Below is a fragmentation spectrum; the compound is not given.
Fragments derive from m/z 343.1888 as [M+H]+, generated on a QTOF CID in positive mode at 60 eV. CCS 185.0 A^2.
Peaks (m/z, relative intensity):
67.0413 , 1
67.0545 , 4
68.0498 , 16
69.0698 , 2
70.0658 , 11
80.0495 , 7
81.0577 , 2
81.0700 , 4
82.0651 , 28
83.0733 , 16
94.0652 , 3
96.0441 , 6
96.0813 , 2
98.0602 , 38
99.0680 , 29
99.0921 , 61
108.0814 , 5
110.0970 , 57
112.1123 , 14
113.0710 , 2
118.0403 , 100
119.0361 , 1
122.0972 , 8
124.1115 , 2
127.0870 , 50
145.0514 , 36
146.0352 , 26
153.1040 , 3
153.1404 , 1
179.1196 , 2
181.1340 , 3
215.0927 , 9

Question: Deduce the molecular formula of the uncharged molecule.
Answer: C17H22N6O2
Question: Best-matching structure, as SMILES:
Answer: CN1CCC(N2CCC(NC(=O)c3ccc4nc[nH]c4n3)CC2)C1=O
